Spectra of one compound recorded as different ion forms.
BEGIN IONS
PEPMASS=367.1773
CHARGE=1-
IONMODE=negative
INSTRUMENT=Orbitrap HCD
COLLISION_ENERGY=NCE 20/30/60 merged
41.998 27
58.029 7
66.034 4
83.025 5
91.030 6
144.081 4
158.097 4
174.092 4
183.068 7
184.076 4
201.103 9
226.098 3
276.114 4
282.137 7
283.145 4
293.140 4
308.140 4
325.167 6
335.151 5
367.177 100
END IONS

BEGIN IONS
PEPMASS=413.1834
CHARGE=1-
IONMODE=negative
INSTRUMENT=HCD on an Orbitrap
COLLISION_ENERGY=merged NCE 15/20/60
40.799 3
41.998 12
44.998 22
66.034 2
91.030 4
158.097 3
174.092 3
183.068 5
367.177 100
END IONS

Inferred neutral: 368.1846 from 367.1773 as [M-H]-; 368.1852 from 413.1834 as [M+HCOO]-
FORMULA	C20H24N4O3
FRAGMENTS	from the [M-H]- precursor, 325.167 C18H21N4O2-; 201.103 C12H13N2O-; 91.030 C5H3N2-; 58.029 C2H4NO-; 41.998 CNO-
SMILES	CCc1cccc2c(CC(=O)N3CC(OC)CC3c3nnc(C)o3)c[nH]c12
